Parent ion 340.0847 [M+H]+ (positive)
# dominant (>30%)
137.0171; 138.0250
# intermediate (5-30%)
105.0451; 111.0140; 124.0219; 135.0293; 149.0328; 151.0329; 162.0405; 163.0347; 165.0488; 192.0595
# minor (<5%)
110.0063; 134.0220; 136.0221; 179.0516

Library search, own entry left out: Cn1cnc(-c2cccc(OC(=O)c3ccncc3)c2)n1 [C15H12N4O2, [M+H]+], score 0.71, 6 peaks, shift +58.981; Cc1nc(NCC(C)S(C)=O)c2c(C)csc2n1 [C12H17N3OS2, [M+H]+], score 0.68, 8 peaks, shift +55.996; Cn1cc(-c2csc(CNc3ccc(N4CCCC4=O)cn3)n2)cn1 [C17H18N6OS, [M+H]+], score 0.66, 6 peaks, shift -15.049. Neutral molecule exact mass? 339.0766. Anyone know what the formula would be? C14H12F3N5S. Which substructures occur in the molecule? thiophene; pyrimidine; trifluoromethyl. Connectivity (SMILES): Cc1nc(NCc2ncc(C(F)(F)F)cn2)c2c(C)csc2n1. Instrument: Bruker timsTOF Pro 2. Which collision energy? 60 eV. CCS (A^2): 174.4.
